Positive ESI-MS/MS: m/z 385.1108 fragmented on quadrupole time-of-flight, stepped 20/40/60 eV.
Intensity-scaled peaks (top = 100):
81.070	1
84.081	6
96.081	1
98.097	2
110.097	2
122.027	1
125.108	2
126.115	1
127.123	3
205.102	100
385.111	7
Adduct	[M+H]+
Formula	C16H21ClN4O3S
Smiles	CS(=O)(=O)NCC1CCCCN1Cc1nc(-c2ccc(Cl)cc2)no1
Name	N-[(1-{[3-(4-chlorophenyl)-1,2,4-oxadiazol-5-yl]methyl}piperidin-2-yl)methyl]methanesulfonamide
